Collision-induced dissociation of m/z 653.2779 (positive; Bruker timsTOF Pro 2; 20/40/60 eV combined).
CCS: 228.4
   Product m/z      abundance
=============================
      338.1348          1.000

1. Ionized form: [2M+Na]+
2. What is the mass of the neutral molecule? 315.1446
3. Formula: C16H20F3NO2
